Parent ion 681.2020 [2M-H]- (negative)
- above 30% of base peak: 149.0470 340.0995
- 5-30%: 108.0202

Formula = C15H15N7OS
Precursor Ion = C30H29N14O2S2-
Fragments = 340.0995 C15H14N7OS-, 149.0470 C6H5N4O-
Smiles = CCc1cc2c(NCCc3nnc4c(=O)[nH]ccn34)ncnc2s1
Instrument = Bruker timsTOF Pro 2
Collision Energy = 60 eV
Ccs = 243.4
